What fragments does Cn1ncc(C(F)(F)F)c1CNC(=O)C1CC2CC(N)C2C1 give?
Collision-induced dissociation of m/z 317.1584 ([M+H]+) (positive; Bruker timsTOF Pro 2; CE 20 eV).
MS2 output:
77.040 16
79.056 9
93.070 39 C7H9+
95.087 14 C7H11+
121.066 21 C8H9O+
140.063 55
141.047 14
160.069 14
164.053 5
168.061 4
203.099 9
212.119 9 C13H14N3+
231.092 9
240.114 7
257.140 19 C14H17N4O+
257.145 5
260.122 18
277.146 6 C14H18FN4O+
280.127 100 C14H16F2N3O+
300.132 43 C14H17F3N3O+
